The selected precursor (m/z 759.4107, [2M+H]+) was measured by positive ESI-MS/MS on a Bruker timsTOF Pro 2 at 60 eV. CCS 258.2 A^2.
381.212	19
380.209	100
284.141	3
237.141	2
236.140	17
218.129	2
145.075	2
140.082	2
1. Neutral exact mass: 379.2008
2. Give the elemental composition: C21H25N5O2
3. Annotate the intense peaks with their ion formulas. 380.209 C21H26N5O2+, 284.141 C16H18N3O2+, 236.140 C12H18N3O2+
4. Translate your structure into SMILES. Cn1cncc1CC(=O)NC1CC(Cn2ccnc2-c2ccccc2)CC1O
